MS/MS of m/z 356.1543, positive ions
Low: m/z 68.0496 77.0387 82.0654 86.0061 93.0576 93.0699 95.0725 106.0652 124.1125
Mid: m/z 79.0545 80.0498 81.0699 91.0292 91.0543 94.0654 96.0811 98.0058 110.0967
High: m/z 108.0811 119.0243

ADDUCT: [M+H]+
NEUTRAL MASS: 355.1467
CANDIDATE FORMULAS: C18H21N5OS (+1.0 ppm), C9H21F4N5O5 (-2.4 ppm), C9H20F2N9O2P (+6.9 ppm), C14H23F2NO7 (+7.8 ppm); 57 CHNOPSFCl formulas within 10 ppm
FORMULA: C18H21N5OS
PRECURSOR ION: C18H22N5OS+
SMILES: CN(Cc1nccs1)C1CC12CCN(C(=O)c1c[nH]c(C#N)c1)CC2
INSTRUMENT: Bruker timsTOF Pro 2
COLLISION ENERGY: 60 eV
CCS: 184.5
